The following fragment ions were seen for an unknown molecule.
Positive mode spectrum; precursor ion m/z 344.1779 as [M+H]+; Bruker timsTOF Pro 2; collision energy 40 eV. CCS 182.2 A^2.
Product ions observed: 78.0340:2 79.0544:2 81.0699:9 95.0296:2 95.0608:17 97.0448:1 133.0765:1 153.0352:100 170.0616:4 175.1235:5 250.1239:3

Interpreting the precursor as [M+H]+ gives M = 344.1779 - 1.0073, i.e. 343.1706 Da.
Formula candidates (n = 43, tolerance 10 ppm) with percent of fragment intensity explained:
C16H23F2N3O3 -0.4 ppm, 100%
C12H22FN9S +1.0 ppm, 100%
C19H22FN3O2 +3.0 ppm, 100%
NOTE: C19H22FN3O2 and C16H23F2N3O3 tie on coverage -> reporting C19H22FN3O2 (+3.0 ppm, RDBE 10)
Key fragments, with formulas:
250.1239 C14H17FNO2+, loss of C5H6N2
175.1235 C11H15N2+, loss of C8H8FNO2
170.0616 C8H9FNO2+, loss of C11H14N2
153.0352 C8H6FO2+, loss of C11H17N3
95.0608 C5H7N2+, loss of C14H16FNO2
81.0699 C6H9+, loss of C13H14FN3O2
Structure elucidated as COc1ccc(F)cc1C(=O)NC1CCC(Nc2ccccn2)CC1; its formula is C19H22FN3O2.
